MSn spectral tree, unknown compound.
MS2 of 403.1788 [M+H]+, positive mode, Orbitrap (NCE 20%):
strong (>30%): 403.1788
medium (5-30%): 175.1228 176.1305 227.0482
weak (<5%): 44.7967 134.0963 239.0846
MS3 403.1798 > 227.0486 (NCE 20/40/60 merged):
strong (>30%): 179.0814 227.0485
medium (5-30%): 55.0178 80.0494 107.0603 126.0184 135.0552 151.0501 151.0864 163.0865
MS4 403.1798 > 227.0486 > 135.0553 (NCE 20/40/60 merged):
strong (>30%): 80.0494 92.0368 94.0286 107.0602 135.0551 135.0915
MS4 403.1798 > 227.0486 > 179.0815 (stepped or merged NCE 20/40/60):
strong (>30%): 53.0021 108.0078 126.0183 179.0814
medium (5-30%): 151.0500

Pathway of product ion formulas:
C20H27N4O3S+ -(C11H16N2)-> C9H11N2O3S+ -(C2H4O2S)-> C7H7N2O+
C20H27N4O3S+ -(C11H16N2)-> C9H11N2O3S+ -(OS)-> C9H11N2O2+
Which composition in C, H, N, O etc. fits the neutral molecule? C20H26N4O3S
Please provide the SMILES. Cc1ccccc1N1CCN(S(=O)(=O)c2cc3n(c2)CCCN(C)C3=O)CC1
Which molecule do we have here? 2-METHYL-8-{[4-(2-METHYLPHENYL)PIPERAZIN-1-YL]SULFONYL}-1H,2H,3H,4H,5H-PYRROLO[1,2-A][1,4]DIAZEPIN-1-ONE
